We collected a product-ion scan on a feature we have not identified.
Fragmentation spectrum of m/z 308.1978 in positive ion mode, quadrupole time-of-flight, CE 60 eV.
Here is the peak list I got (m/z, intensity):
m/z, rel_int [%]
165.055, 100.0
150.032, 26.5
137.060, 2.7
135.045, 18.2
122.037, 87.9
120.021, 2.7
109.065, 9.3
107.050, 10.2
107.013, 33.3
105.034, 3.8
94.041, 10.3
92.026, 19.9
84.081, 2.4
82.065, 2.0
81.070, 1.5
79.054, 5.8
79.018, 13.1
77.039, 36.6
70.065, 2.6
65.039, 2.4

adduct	[M+H]+
formula	C16H25N3O3
smiles	O(C)c1cc(OC)ccc1C(=O)NCC1CN(C)CCN1C
name	N-[(1,4-dimethylpiperazin-2-yl)methyl]-2,4-dimethoxybenzamide
